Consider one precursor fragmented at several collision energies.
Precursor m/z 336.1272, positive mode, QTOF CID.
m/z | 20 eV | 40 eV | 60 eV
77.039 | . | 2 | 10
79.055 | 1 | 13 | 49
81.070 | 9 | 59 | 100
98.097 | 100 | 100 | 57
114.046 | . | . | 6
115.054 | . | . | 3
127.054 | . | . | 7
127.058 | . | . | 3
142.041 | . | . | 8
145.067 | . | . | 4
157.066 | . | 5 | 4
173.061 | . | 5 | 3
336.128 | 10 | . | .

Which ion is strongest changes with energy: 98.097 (C6H12N+) at the low end, 81.070 (C6H9+) at the high end.
Adduct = [M+H]+
Fragments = 98.097 C6H12N+, 81.070 C6H9+, 79.055 C6H7+, 77.039 C6H5+
Formula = C17H21NO4S
Smiles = COc1ccc(S(=O)(=O)NC2CCCCC2O)c2ccccc12
